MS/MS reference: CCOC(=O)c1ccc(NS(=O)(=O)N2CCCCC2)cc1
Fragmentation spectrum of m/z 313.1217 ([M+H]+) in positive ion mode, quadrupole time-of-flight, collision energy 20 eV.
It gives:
+++ (over 30%): [84.081; 120.045; 148.043; 164.071; 313.122]
++ (5 to 30%): [92.050; 108.045; 136.076; 176.132; 177.139; 203.118; 249.160]
Ion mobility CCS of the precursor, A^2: 173.9
